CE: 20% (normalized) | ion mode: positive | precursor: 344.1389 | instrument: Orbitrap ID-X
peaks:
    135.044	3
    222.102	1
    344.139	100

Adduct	[M+H]+
Neutral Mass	343.1321
Precursor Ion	C21H18N3O2+
Formula	C21H17N3O2
Groups	aniline nitrogen; benzene ring; imidazole
Smiles	c1cc(NCc2ccc3c(c2)OCO3)cc(-c2nc3ccccc3[nH]2)c1
Name	3-(1H-benzimidazol-2-yl)-N-(1,3-benzodioxol-5-ylmethyl)aniline
